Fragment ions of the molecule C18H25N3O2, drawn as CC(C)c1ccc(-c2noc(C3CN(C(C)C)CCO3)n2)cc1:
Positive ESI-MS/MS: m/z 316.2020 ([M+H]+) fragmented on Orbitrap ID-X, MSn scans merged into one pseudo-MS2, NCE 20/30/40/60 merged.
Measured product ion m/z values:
41.0386/0.078 (C3H5+)
43.0543/0.065 (C3H7+)
56.0494/0.079 (C3H6N+)
58.0650/0.253 (C3H8N+)
86.0599/0.508 (C4H8NO+)
91.0541/0.023 (C7H7+)
128.1069/1.000 (C7H14NO+)
161.1073/0.046 (C10H13N2+)
316.2022/0.276 (C18H26N3O2+)
